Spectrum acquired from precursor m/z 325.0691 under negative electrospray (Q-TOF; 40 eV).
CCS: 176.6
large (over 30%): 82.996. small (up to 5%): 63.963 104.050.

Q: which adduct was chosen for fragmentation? [M-H]-
Neutral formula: C14H18N2O3S2
What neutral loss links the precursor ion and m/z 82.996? C10H14N2O3S
Contained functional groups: methoxy; aniline nitrogen; sulfonamide; benzene ring; thiophene
Structure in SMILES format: COc1cc(NCc2cccs2)ccc1S(=O)(=O)N(C)C
